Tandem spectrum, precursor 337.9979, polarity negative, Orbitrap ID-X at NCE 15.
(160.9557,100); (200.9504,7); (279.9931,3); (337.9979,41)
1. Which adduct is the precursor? [M-H]-
2. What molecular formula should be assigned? C15H11Cl2NO4
3. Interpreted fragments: 279.9931 C13H8Cl2NO2-, 200.9504 C8H3Cl2O2-, 160.9557 C6H3Cl2O-
4. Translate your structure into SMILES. O=C(COc1ccc(Cl)cc1Cl)Nc1ccc2c(c1)OCO2
